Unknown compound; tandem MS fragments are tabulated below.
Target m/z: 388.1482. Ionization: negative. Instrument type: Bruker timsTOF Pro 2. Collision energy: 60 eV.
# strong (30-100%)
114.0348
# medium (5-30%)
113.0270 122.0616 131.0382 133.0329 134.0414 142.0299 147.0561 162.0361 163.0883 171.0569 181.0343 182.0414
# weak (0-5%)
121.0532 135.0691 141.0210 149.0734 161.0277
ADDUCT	[M-H]-
FORMULA	C20H21F2N3O3
SMILES	COc1c(C)cnc(CN(C)C(=O)c2cc3c(OC(F)F)cccc3[nH]2)c1C
